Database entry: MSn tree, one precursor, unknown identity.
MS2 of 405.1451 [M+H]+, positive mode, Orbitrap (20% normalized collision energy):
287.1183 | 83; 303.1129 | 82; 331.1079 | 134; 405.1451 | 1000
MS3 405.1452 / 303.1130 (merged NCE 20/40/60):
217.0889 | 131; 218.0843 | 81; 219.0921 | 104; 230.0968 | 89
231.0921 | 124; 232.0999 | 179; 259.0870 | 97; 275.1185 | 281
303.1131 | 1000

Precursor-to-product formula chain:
C23H21N2O5+, minus C4H6O3 gives C19H15N2O2+
- Based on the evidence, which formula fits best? C23H20N2O5
- Class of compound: Alkaloids and derivatives / Camptothecins
- Proposed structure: CCC(=O)OC1(CC)C(=O)OCc2c1cc1n(c2=O)Cc2cc3ccccc3nc2-1
- Name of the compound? Camptothecin-20-O-propionate
